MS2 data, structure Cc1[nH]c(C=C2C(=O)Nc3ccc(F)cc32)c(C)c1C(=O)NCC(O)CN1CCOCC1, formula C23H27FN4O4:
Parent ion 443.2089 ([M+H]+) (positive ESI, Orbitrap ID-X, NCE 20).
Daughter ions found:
dominant: m/z 161.1286 [C7H17N2O2+]; 283.0885 [C16H12FN2O2+]
intermediate: m/z 443.2094 [C23H28FN4O4+]
minor: m/z 187.1080 [C8H15N2O3+]
